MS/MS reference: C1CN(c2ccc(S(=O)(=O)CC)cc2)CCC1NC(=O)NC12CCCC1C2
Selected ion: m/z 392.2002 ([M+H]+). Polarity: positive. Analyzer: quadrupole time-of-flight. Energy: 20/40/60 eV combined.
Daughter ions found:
INTENSE (30-100%) at m/z 98.0969 [C6H12N+],252.1057 [C13H18NO2S+],295.1119 [C14H19N2O3S+].
MODERATE (5-30%) at m/z 81.0699 [C6H9+],159.1048 [C11H13N+],198.0585 [C9H12NO2S+],224.0745 [C11H14NO2S+],392.2003 [C20H30N3O3S+].
FAINT (0-5%) at m/z 79.0543 [C6H7+],152.0174 [C7H6NOS+],170.0274 [C7H8NO2S+],202.1104 [C12H14N2O+],250.0903 [C13H16NO2S+],254.1045,269.1321 [C13H21N2O2S+],297.1102.
CCS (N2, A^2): 204.9
